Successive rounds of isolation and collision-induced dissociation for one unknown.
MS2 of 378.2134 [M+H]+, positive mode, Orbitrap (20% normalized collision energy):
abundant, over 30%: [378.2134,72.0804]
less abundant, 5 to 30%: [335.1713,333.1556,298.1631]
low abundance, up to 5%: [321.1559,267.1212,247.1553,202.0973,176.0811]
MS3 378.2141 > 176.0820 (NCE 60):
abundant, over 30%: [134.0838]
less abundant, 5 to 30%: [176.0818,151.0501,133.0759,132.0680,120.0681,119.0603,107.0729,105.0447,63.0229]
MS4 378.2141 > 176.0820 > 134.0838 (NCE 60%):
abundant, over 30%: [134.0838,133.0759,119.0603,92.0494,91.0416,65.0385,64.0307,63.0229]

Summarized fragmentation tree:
C18H28N5O4+ -(C9H18N2O3)-> C9H10N3O+ -(CNO)-> C8H10N2+
{"formula": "C18H27N5O4", "smiles": "COC(=O)C1CN(C(=O)NCc2ccnc(N3CCN(C)CC3)c2)CCO1"}
